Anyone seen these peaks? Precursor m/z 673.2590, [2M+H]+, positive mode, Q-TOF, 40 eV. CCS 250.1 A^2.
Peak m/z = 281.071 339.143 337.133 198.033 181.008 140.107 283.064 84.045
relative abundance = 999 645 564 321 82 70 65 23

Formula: C15H20N4O3S
Exercise: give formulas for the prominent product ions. 198.033 C7H8N3O2S+; 140.107 C8H14NO+
Which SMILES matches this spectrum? CC(C)(C)N1CC(NC(=O)c2cnc3n(c2=O)CCS3)CC1=O
